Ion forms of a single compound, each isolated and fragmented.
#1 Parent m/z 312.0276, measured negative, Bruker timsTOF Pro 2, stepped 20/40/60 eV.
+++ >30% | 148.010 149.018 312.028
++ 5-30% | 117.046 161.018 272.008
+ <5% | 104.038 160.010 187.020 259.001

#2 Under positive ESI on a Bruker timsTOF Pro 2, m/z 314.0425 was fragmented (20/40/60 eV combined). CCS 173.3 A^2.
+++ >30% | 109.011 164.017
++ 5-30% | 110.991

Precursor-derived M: 313.0349 from 312.0276 as [M-H]-, 313.0352 from 314.0425 as [M+H]+.
- Proposed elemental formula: C15H11N3OS2
- Major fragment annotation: from the [M-H]- precursor, 161.018 C8H5N2S-; 149.018 C7H5N2S-; 148.010 C7H4N2S-; 117.046 C7H5N2-
- Enter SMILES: c1csc(-c2cnc(CSc3nc4ccccc4[nH]3)o2)c1
- What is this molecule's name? 2-({[5-(thiophen-2-yl)-1,3-oxazol-2-yl]methyl}sulfanyl)-1H-1,3-benzodiazole
